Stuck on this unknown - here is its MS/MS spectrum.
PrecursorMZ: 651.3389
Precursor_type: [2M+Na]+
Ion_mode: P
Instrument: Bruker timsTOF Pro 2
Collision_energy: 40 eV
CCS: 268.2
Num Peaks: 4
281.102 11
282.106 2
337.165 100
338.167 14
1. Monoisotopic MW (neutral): 314.1743
2. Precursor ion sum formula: C34H44N8NaO4+
3. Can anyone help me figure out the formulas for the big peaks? 337.165 C17H22N4NaO2+; 281.102 C13H14N4NaO2+
4. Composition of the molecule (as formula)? C17H22N4O2
5. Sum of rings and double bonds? 9
6. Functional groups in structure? amide, methoxy, benzene ring
7. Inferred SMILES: CC(C)(C)n1cc(C(=O)Nc2c(OC)ccc3c2CCC3)nn1
